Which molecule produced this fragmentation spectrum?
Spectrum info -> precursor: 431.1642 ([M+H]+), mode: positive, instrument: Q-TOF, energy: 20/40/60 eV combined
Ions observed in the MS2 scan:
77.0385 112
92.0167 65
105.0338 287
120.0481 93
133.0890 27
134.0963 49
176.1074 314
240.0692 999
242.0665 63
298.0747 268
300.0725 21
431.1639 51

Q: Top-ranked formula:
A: C22H26N2O5S
Q: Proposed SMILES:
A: CCN(CC)S(=O)(=O)c1ccc(C(=O)OCC(=O)N2CCCc3ccccc32)cc1
